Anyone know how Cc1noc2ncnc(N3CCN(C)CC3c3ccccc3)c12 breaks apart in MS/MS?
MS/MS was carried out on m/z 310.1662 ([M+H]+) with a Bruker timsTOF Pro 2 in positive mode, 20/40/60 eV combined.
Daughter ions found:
81.046   4
83.062   12 (C4H7N2+)
122.072   10
134.097   6 (C9H12N+)
150.067   24
160.113   3 (C11H14N+)
177.079   100 (C8H9N4O+)
310.167   15 (C17H20N5O+)
Collision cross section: 171.9
